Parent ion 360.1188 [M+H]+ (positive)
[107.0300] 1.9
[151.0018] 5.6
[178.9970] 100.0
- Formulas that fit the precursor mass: C18H18FN3O2S (+3.2 ppm), C7H18ClF4N7O3 (+5.4 ppm), C15H20Cl2FN5 (+9.9 ppm); 93 CHNOPSFCl formulas within 10 ppm
- What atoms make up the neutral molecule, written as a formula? C18H18FN3O2S
- Which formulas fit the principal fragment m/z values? 178.9970 C9H4FOS+; 151.0018 C8H4FS+
- Suggested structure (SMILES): CCc1nc(C2CCCCN2C(=O)c2cc3cc(F)ccc3s2)no1
- So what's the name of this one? 2-(5-ethyl-1,2,4-oxadiazol-3-yl)-1-(5-fluoro-1-benzothiophene-2-carbonyl)piperidine
- Instrument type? Bruker timsTOF Pro 2
- CE: 40 eV
- Collision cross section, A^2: 182.0
